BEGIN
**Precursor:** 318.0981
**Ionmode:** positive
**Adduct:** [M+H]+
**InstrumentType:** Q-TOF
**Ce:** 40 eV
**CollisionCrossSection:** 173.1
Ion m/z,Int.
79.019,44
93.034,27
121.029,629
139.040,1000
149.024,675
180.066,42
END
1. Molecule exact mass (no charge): 317.0899
2. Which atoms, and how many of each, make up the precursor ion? C16H16NO6+
3. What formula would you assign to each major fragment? 180.066 C9H10NO3+; 149.024 C8H5O3+; 139.040 C7H7O3+; 121.029 C7H5O2+; 79.019 C5H3O+
4. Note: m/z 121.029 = C7H5O2+
5. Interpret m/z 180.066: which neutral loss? C7H6O3
6. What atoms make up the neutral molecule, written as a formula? C16H15NO6
7. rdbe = 10
8. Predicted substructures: carboxylic acid, amide, benzene ring, furan
9. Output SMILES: Cc1oc(CN(C)C(=O)c2cccc3c2OCO3)cc1C(=O)O
